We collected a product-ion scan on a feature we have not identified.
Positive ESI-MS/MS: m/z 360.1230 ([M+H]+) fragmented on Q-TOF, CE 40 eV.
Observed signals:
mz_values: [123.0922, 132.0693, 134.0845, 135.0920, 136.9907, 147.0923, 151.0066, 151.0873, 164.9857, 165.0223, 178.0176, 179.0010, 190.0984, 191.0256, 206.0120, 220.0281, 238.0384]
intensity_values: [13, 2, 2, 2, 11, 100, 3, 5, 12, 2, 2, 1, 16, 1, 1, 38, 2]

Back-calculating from [M+H]+, 360.1230 - 1.0073 yields a neutral mass of 359.1157 Da.
10 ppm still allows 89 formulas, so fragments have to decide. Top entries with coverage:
C13H19FN5O4P -0.4 ppm, 100%
C12H15F2N7O4 +1.0 ppm, 100%
C15H17N7O2S -2.0 ppm, 100%
C17H18ClN5O2 +2.3 ppm, 100%
C16H18N5O3P +2.8 ppm, 100%
Fragments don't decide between C17H18ClN5O2 and C12H15F2N7O4 here. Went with C17H18ClN5O2 (+2.3 ppm, RDBE 11).
Main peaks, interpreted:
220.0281 C10H7ClN3O+, loss of C7H12N2O
190.0984 C10H12N3O+, loss of C7H7ClN2O
164.9857 C7H2ClN2O+, loss of C10H17N3O
147.0923 C9H11N2+, loss of C8H8ClN3O2
123.0922 C7H11N2+, loss of C10H8ClN3O2
Observed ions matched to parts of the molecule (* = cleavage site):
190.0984 *C(=O)N1CC(*)CC1c1nc(C)c(C)[nH]1
164.9857 *C(=O)c1ncc(C#N)cc1Cl
123.0922 *CC(*)c1nc(C)c(C)[nH]1
Result: 5-chloro-6-[(2S,4R)-2-(4,5-dimethyl-1H-imidazol-2-yl)-4-methoxypyrrolidine-1-carbonyl]pyridine-3-carbonitrile | C17H18ClN5O2 | COC1CC(c2nc(C)c(C)[nH]2)N(C(=O)c2ncc(C#N)cc2Cl)C1
